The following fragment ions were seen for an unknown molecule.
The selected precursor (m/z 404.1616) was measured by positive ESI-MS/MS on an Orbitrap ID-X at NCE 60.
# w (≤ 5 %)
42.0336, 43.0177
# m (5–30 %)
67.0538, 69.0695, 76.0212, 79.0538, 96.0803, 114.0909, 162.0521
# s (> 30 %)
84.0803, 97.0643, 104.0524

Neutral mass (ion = [M+H]+): 404.1616 - 1.0073 = 403.1543 Da.
Elemental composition C18H24F3N3O2S (+0.5 ppm, RDBE 7), picked from 61 formulas within 5 ppm.
Identify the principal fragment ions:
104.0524 C4H10NS+, loss of C14H15F3N2O2
97.0643 C6H9O+, loss of C12H16F3N3OS
96.0803 C6H10N+, loss of C12H15F3N2O2S
84.0803 C5H10N+, loss of C13H15F3N2O2S
79.0538 C6H7+, loss of C12H18F3N3O2S
Assign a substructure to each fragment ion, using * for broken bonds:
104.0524 *N1CCSCC1
97.0643 *CC1(*)CCOCC1
79.0538 *c1cccc(*)c1
The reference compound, C1CC(CNC(=O)Nc2cccc(C(F)(F)F)c2)(N2CCSCC2)CCO1, has the formula C18H24F3N3O2S.
